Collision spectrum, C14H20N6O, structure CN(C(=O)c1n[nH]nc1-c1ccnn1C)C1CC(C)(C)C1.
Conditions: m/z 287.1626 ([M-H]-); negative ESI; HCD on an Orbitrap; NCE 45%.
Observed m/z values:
BEGIN PEAKS
92.0249|9
93.0453|6
98.0355|6
120.0562|7
121.0515|21
146.0718|100
231.0994|37
287.1621|29
END PEAKS
